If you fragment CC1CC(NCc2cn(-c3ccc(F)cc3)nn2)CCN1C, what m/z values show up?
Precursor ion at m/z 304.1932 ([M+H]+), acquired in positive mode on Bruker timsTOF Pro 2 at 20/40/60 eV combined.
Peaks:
| Product m/z | abundance |
| ---: | ---: |
| 70.0656 | 0.140 |
| 84.0811 | 0.410 |
| 98.0967 | 0.956 |
| 110.0968 | 0.227 |
| 112.1124 | 0.840 |
| 150.0717 | 0.323 |
| 276.1872 | 0.142 |
| 304.1941 | 1.000 |
Ion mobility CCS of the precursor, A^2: 174.3
